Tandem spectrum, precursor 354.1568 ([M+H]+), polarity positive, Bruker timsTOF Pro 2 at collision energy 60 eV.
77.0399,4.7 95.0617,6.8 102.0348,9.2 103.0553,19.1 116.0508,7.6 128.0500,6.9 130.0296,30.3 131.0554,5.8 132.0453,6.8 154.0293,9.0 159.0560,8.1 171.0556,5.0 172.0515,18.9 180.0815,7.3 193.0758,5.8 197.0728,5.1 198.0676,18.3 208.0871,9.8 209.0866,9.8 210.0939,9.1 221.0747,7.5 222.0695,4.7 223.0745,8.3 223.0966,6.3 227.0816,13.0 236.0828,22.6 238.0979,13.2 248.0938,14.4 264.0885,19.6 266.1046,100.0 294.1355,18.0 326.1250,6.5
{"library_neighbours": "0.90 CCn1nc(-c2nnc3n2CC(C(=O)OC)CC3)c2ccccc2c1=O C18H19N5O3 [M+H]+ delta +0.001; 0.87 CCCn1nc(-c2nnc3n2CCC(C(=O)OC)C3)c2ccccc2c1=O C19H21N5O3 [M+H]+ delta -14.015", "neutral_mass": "353.1488", "formula": "C18H19N5O3", "fragments": "266.1046 C14H12N5O+; 264.0885 C14H10N5O+; 130.0296 C8H4NO+", "rdbe": "12", "smiles": "CCn1nc(-c2nnc3n2CCC(C(=O)OC)C3)c2ccccc2c1=O"}
